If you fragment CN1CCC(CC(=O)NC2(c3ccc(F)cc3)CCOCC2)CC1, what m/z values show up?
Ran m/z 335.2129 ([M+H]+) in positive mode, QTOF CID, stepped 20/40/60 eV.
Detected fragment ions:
335.214:100 C19H28FN2O2+
109.046:31 C7H6F+
149.077:22 C10H10F+
140.108:21 C8H14NO+
179.088:20 C11H12FO+
157.134:20 C8H17N2O+
121.045:18 C8H6F+
96.081:13 C6H10N+
123.061:11 C8H8F+
135.061:10 C9H8F+
161.077:5 C11H10F+
146.053:5 C10H7F+
